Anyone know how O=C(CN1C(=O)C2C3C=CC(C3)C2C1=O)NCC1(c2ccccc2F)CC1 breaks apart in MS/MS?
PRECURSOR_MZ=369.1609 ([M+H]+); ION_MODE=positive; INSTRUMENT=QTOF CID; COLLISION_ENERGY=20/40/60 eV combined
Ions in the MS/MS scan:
strong (>30%): 109.046 [C7H6F+] 110.025 149.077 [C10H10F+] 155.046 [C6H7N2O3+] 303.114 [C16H16FN2O3+] 369.162 [C21H22FN2O3+]
medium (5-30%): 121.046 [C8H6F+] 134.054 [C9H7F+] 166.104 [C10H13FN+] 176.071 204.066 [C11H10NO3+] 221.093 [C11H13N2O3+]
